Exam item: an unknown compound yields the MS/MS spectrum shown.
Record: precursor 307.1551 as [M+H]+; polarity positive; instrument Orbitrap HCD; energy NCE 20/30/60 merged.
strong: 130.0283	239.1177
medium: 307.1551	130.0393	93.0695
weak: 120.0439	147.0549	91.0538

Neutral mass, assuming [M+H]+: 307.1551 - 1.0073 = 306.1478 Da.
5 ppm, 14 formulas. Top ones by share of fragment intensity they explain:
C18H18N4O -0.8 ppm, 100%
C10H20ClFN8 -1.7 ppm, 91%
C15H19FN4O2 -4.5 ppm, 67%
Most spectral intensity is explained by C18H18N4O; it sits at -0.8 ppm with RDBE 12.
Fragments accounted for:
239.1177 C15H15N2O+, loss of C3H4N2
130.0283 C8H4NO+, loss of C10H15N3
120.0439 C7H6NO+, loss of C11H13N3
93.0695 C7H9+, loss of C11H10N4O
Fragment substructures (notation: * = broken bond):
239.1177 *C1CC2CCC(C1)N2C(=O)c1cccc(C#N)c1
130.0283 *C(=O)c1cccc(C#N)c1
Conclusion: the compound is N#Cc1cccc(C(=O)N2C3CCC2CC(n2cccn2)C3)c1, formula C18H18N4O.
A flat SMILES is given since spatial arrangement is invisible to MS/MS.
